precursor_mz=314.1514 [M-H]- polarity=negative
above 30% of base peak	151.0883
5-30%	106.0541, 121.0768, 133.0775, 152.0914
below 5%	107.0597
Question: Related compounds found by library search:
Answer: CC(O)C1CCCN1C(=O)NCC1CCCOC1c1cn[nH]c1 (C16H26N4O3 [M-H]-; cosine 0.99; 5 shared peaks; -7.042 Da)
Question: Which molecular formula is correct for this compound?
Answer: C17H21N3O3
Question: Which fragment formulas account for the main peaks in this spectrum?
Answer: 151.0883 C8H11N2O-; 133.0775 C8H9N2-; 121.0768 C7H9N2-; 106.0541 C6H6N2-
Question: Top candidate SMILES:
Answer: O=C(NCc1cccc(CO)c1)C1CCCOC1c1cn[nH]c1
Question: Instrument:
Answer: Bruker timsTOF Pro 2
Question: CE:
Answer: 40 eV
Question: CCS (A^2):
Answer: 172.6
